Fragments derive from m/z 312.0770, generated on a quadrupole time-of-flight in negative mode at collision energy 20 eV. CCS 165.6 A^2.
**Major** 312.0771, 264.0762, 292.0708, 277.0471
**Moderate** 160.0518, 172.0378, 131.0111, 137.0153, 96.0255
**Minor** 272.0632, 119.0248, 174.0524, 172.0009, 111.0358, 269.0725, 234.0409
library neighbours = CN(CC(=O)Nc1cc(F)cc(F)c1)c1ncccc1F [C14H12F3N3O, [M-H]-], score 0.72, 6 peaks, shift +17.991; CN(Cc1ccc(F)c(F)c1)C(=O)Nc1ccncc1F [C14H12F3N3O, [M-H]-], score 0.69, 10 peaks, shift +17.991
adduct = [M-H]-
neutral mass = 313.0838
formula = C14H11F4N3O
neutral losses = FH (hydrogen fluoride) to 292.0708
smiles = CN(Cc1cc(F)c(F)c(F)c1)C(=O)Nc1ccncc1F
name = 1-(3-fluoropyridin-4-yl)-3-methyl-3-[(3,4,5-trifluorophenyl)methyl]urea
